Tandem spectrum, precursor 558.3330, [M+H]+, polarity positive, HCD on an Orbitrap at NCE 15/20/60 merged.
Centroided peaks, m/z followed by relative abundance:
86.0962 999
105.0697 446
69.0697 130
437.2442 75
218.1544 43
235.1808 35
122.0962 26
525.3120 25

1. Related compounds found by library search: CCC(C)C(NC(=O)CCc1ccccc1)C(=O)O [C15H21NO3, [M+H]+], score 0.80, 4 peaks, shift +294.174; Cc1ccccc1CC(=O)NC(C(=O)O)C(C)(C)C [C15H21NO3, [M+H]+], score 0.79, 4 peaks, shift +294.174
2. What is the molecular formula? C34H43N3O4
3. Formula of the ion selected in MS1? C34H44N3O4+
4. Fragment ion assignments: 437.2442 C26H33N2O4+, 218.1544 C14H20NO+, 105.0697 C8H9+, 86.0962 C5H12N+, 69.0697 C5H9+
5. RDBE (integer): 15
6. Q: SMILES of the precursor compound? Cc1cc(CCCC(CC(=O)NO)C(=O)NC(C(=O)NC(C)c2ccccc2)C(C)(C)C)ccc1-c1ccccc1
